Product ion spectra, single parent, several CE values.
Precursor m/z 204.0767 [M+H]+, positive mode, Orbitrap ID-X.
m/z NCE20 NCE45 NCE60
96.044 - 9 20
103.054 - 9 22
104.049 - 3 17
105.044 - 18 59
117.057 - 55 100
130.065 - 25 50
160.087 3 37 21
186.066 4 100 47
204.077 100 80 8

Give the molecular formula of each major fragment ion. 186.066 C10H8N3O+; 160.087 C9H10N3+
Empirical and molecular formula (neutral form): C10H9N3O2
What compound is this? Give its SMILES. Cn1cc(C(=O)O)c(-c2cccnc2)n1
